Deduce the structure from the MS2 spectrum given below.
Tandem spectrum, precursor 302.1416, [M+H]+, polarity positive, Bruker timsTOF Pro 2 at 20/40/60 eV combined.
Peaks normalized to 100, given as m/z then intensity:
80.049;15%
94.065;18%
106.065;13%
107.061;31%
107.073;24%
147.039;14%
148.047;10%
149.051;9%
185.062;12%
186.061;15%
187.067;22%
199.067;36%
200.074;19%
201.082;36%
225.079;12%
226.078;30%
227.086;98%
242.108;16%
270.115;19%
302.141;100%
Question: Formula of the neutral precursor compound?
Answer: C15H16FN5O
Question: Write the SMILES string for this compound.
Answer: COC1CN(c2ccc(F)cc2C#N)CC1c1cn(C)nn1
Question: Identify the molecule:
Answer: 5-fluoro-2-[(3S,4S)-3-methoxy-4-(1-methyl-1H-1,2,3-triazol-4-yl)pyrrolidin-1-yl]benzonitrile
